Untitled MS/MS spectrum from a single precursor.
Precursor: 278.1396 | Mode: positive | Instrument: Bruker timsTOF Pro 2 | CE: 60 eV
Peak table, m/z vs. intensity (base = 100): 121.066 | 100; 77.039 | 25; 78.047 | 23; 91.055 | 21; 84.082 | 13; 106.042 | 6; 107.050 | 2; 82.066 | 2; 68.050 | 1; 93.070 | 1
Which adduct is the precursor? [M+H]+. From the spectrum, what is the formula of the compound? C15H19NO4. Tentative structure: O=C(O)C1(C)CCN(C(=O)Cc2ccc(OC)cc2)C1.
